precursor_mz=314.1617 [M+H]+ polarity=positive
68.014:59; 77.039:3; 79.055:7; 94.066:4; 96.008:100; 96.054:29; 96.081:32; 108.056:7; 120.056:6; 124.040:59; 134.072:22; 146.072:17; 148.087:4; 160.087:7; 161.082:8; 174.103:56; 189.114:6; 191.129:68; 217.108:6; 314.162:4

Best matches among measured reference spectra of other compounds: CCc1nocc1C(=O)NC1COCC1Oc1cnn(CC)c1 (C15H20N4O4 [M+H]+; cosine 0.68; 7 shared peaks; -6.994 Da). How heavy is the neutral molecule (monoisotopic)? 313.1539. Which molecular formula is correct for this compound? C16H19N5O2. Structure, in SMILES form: CCc1nocc1C(=O)N1CC2CCC(C1)N2c1ncccn1. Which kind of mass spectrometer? Bruker timsTOF Pro 2. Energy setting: 40 eV. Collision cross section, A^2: 175.3.
